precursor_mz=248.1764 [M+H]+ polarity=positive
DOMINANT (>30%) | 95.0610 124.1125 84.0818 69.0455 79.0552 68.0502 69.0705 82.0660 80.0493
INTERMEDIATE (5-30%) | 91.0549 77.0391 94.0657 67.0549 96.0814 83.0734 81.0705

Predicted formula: C14H21N3O. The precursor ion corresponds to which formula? C14H22N3O+. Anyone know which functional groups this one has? amide; imidazole. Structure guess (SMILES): CC(C(=O)N(C1CCCC1)C1CC1)n1ccnc1. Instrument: Bruker timsTOF Pro 2. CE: 60 eV.
